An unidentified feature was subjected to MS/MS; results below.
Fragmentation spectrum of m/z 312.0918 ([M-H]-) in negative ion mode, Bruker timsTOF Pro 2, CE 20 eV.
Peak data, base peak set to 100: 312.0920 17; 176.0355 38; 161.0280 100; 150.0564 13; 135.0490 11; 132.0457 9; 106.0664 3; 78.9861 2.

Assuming [M-H]-, subtracting the adduct gives 312.0918 + 1.0073 = 313.0991 Da for the neutral.
Accurate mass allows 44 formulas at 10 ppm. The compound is C14H19NO5S (+2.2 ppm, 6 rings plus double bonds).
Explained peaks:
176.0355 C9H6NO3-, loss of C5H12O2S
161.0280 C6H9O3S-, loss of C8H9NO2
150.0564 C8H8NO2-, loss of C6H10O3S
135.0490 C5H11O2S-, loss of C9H7NO3
132.0457 C8H6NO-, loss of C6H12O4S
Annotated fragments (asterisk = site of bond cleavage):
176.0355 *C(=O)Nc1ccc(C(=O)O)c(C)c1
161.0280 *C(=O)CS(=O)(=O)C(C)(C)C
150.0564 *Nc1ccc(C(=O)O)c(C)c1
135.0490 *CS(=O)(=O)C(C)(C)C
Structure: Cc1cc(NC(=O)CS(=O)(=O)C(C)(C)C)ccc1C(=O)O (C14H19NO5S).
